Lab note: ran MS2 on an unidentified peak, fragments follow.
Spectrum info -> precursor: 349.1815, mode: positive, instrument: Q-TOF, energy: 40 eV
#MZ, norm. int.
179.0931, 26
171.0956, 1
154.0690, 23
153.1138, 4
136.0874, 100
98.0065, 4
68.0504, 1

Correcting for [M+H]+, the parent compound comes out at 349.1815 - 1.0073 = 348.1742 Da.
Entry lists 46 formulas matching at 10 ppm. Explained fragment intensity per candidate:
C13H25FN6O2S -0.4 ppm, 100%
C14H29N4O2PS -1.9 ppm, 100%
C16H24N6OS +2.9 ppm, 100%
C13H22F2N6O3 +6.0 ppm, 100%
C15H28N2O5S +6.7 ppm, 100%
The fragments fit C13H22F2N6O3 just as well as C16H24N6OS, but the true formula is C16H24N6OS (+2.9 ppm, RDBE 8).
MS2 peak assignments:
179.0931 C8H11N4O+, loss of C8H14N2S
154.0690 C8H12NS+, loss of C8H13N5O
153.1138 C7H13N4+, loss of C9H12N2OS
136.0874 C7H10N3+, loss of C9H15N3OS
98.0065 C4H4NS+, loss of C12H21N5O
Likely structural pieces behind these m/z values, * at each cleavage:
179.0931 *C(=O)NC1CCCn2nc(C)nc21
154.0690 *Cc1csc(C(C)(C)C)n1
153.1138 *NC1CCCn2nc(C)nc21
136.0874 *C1CCCn2nc(C)nc21
Formula C16H24N6OS - structure O=C(NCc1csc(C(C)(C)C)n1)NC1CCCn2nc(C)nc21.
